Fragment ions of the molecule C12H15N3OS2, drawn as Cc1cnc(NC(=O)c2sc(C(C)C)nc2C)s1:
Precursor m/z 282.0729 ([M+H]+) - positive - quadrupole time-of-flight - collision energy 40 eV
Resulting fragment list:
70.995   0.030, 73.011   0.060, 87.026   0.025, 100.022   0.106 <C4H6NS+>, 115.032   0.043 <C4H7N2S+>
126.037   0.288 <C6H8NS+>, 127.045   1.000 <C6H9NS+>, 140.053   0.059 <C7H10NS+>, 141.012   0.613 <C5H5N2OS+>, 142.069   0.953 <C7H12NS+>
168.048   0.063 <C8H10NOS+>, 213.015   0.022
Ion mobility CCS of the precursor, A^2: 164.0
